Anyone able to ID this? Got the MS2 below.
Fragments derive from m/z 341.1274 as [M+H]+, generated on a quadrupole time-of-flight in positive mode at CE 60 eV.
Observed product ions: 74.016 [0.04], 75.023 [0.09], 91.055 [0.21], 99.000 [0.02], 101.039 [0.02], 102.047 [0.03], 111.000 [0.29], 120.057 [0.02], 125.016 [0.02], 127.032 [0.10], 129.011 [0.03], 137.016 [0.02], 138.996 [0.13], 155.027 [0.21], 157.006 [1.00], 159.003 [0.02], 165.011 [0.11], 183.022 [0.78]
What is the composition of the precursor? C16H22ClN2O4+. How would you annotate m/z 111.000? C6H4Cl+. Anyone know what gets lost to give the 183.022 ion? C7H14N2O2. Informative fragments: 91.055 = benzyl/tropylium. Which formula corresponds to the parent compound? C16H21ClN2O4. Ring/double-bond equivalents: 7. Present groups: amide; methoxy; tertiary amine; benzene ring; pyrrolidine; aryl chloride. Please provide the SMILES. Clc1cc2c(cc1CN1CCCC1(COC)C(N)=O)OCCO2.
